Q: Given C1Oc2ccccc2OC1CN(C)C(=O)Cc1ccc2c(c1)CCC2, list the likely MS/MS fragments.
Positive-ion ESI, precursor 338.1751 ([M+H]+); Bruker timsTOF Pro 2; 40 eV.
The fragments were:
* 131.0859 100
* 180.1023 32
* 91.0544 8
* 149.0601 4
* 116.0623 3
* 98.0601 3
* 70.0657 3
* 129.0703 2
* 133.0995 2
* 72.0810 2
* 121.0651 2
CCS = 180.4
